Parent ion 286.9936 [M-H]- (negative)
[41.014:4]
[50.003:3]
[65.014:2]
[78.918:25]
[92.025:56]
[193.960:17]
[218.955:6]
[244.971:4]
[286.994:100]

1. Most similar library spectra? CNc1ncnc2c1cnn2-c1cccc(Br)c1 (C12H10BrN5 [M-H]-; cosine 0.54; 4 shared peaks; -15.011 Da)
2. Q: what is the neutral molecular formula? C12H9BrN4
3. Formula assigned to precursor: C12H8BrN4-
4. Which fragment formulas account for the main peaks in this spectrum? 193.960 C8H5BrN-, 92.025 C4H2N3-, 78.918 Br-
5. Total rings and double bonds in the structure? 10
6. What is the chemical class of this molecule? Indoles and derivatives
7. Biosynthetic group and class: Alkaloids; Histidine alkaloids
8. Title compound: 4-(5-bromo-1H-indol-3-yl)pyrimidin-2-amine
9. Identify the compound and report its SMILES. Nc1nccc(-c2c[nH]c3ccc(Br)cc23)n1
10. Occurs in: Aplidium meridianum
11. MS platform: Orbitrap ID-X
12. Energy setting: merged NCE 20/45/60
